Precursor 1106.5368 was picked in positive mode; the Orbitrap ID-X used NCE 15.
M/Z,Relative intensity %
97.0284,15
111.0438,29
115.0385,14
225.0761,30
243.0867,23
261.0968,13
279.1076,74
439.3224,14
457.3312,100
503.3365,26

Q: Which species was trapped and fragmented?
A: [M+NH4]+
Q: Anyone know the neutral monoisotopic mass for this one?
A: 1088.5040
Q: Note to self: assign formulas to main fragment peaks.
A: 279.1076 C11H19O8+, 261.0968 C11H17O7+, 243.0867 C11H15O6+, 115.0385 C5H7O3+, 97.0284 C5H5O2+
Q: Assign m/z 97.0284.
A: C5H5O2+
Q: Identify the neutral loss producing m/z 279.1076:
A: C41H65NO16
Q: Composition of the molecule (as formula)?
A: C52H80O24
Q: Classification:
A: Lipids and lipid-like molecules > Prenol lipids > Terpene glycosides
Q: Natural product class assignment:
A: Terpenoids / Triterpenoids
Q: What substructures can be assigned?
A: carboxylic acid; ester; alcohol; glycoside
Q: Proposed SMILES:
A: CC1OC(OC2C(OC(=O)C34CCC(C)(C)CC3C3=CCC5C6(C)CC(O)C(OC7OC(C(=O)O)C(O)C(O)C7O)C(C)(C(=O)O)C6CCC5(C)C3(C)CC4)OCC(O)C2O)C(O)C(O)C1OC1OCC(O)C(O)C1O
